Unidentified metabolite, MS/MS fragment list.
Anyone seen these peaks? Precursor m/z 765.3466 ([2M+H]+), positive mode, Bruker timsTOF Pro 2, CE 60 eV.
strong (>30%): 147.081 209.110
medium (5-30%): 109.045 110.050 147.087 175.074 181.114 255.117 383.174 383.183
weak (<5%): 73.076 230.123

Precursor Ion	C44H47F2N4O6+
Formula	C22H23FN2O3
Groups	amide, lactam, phenol, benzene ring, piperazine, aryl fluoride
Smiles	O=C1CN(C(=O)C2CCCc3c(O)cccc32)CCN1Cc1cccc(F)c1
Name	1-[(3-fluorophenyl)methyl]-4-(5-hydroxy-1,2,3,4-tetrahydronaphthalene-1-carbonyl)piperazin-2-one
